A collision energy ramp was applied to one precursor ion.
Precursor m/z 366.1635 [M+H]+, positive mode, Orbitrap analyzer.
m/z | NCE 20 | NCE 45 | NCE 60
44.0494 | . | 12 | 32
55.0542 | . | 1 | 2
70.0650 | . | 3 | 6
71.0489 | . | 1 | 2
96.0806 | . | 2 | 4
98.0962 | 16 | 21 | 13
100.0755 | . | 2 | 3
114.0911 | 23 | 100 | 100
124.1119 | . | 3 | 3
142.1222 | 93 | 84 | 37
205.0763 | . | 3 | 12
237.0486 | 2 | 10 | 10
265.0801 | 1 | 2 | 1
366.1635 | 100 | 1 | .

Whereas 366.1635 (C21H24N3OS+) is the most intense fragment under gentle conditions, 114.0911 (C6H12NO+) prevails under harsh ones.
Identify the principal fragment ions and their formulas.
237.0486 C14H9N2S+; 205.0763 C14H9N2+; 142.1222 C8H16NO+; 114.0911 C6H12NO+; 98.0962 C6H12N+; 44.0494 C2H6N+
Deduce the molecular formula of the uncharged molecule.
C21H23N3OS
Which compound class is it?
Benzothiazines / Phenothiazines
Identified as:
periciazine
Any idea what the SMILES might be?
N#Cc1ccc2c(c1)N(CCCN1CCC(O)CC1)c1ccccc1S2
